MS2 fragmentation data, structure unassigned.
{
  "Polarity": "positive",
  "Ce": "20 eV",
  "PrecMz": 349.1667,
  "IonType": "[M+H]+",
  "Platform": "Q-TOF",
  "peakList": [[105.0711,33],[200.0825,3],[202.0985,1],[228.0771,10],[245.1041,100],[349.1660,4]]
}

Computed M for [M+H]+: 349.1667 - 1.0073 = 348.1594
Of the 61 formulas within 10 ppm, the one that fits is C20H20N4O2 (+2.3 ppm, RDBE 13).
Key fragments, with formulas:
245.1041 C12H13N4O2+, loss of C8H8
228.0771 C12H10N3O2+, loss of C8H11N
200.0825 C11H10N3O+, loss of C9H11NO
105.0711 C8H9+, loss of C12H12N4O2
Portions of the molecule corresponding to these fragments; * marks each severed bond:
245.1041 *NC(=O)Cn1cc(C(N)=O)c(-c2ccccc2)n1
228.0771 *C(=O)Cn1cc(C(N)=O)c(-c2ccccc2)n1
200.0825 *Cn1cc(C(N)=O)c(-c2ccccc2)n1
105.0711 *C(C)c1ccccc1
Structure: c1(C(C)NC(=O)Cn2cc(C(N)=O)c(-c3ccccc3)n2)ccccc1 (C20H20N4O2).
